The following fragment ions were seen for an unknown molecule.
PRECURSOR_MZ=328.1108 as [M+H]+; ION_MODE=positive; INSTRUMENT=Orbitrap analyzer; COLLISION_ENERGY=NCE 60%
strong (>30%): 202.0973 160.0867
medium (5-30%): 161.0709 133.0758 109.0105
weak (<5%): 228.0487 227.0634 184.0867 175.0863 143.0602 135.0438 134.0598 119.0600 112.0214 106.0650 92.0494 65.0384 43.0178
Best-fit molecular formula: C17H17N3O2S. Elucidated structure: CC(=O)Nc1ccc(C2=NN(C(C)=O)C(c3cccs3)C2)cc1.
